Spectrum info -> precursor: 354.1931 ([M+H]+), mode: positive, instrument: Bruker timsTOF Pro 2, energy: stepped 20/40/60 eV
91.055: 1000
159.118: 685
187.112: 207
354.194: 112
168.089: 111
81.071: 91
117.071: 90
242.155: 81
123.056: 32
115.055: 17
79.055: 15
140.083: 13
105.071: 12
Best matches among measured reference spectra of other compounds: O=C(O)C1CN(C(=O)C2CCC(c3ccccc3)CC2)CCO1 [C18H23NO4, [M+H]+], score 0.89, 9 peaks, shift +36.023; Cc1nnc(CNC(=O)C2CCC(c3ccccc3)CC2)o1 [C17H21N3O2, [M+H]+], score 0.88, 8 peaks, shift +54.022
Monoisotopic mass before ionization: 353.1852
Which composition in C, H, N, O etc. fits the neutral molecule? C19H23N5O2
Are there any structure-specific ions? 91.055 = benzyl/tropylium
Unsaturation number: 11
Annotation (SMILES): NC(=O)c1cn(C2CN(C(=O)C3CCC(c4ccccc4)CC3)C2)nn1
